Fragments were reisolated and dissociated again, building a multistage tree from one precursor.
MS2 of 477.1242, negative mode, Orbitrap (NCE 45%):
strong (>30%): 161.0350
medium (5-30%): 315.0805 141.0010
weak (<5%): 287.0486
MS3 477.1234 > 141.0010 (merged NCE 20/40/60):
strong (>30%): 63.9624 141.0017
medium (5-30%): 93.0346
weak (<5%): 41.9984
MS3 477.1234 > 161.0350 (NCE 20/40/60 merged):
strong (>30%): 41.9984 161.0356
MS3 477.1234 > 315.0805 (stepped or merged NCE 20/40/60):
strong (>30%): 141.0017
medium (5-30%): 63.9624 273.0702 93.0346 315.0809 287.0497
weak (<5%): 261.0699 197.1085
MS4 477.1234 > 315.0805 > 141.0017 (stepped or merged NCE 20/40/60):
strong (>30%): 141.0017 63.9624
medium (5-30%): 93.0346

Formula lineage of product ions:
C24H21N4O5S- -(C18H16N4O3)-> C6H5O2S-
C24H21N4O5S- -(C8H6N2O2)-> C16H15N2O3S- -(C10H10N2O)-> C6H5O2S-
adduct	[M-H]-
formula	C24H22N4O5S
smiles	Cc1ccc(NC(=O)CCn2c(=O)[nH]c(=O)c3ccccc32)cc1NS(=O)(=O)c1ccccc1
